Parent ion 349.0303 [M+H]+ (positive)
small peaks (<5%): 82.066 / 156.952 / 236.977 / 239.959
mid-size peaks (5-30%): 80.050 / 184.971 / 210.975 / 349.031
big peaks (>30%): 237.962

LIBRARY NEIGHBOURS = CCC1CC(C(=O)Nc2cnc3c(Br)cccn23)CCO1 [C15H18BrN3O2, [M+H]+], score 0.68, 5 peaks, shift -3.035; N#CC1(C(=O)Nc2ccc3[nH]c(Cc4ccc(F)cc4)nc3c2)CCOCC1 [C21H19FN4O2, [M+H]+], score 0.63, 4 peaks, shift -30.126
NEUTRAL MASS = 348.0222
FORMULA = C14H13BrN4O2
SMILES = C1COCCC1(C#N)C(=O)Nc1cnc2c(Br)cccn12
NAME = N-{8-bromoimidazo[1,2-a]pyridin-3-yl}-4-cyanooxane-4-carboxamide
INSTRUMENT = Bruker timsTOF Pro 2
COLLISION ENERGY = 40 eV
CCS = 174.6
